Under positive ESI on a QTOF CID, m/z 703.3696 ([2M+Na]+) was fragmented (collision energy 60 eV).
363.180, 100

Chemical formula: C19H24N4O2.
